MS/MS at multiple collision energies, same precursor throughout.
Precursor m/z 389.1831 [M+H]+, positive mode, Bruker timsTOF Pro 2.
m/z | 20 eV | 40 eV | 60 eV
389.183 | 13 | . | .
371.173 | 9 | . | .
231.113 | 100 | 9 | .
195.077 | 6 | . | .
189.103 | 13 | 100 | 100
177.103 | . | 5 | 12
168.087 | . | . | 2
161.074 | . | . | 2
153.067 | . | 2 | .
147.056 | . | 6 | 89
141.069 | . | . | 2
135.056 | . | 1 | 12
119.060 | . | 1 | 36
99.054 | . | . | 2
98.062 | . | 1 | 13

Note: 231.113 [C13H15N2O2+] is the top peak at low CE, replaced by 189.103 [C11H13N2O+] once the energy is high.
Neutral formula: C19H24N4O5. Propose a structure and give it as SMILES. CCCn1c(=O)n(CCC(=O)N2CCNC(=O)C2CC(=O)O)c2ccccc21. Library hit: 2-{3-oxo-1-[3-(2-oxo-3-propyl-2,3-dihydro-1H-1,3-benzodiazol-1-yl)propanoyl]piperazin-2-yl}acetic acid.
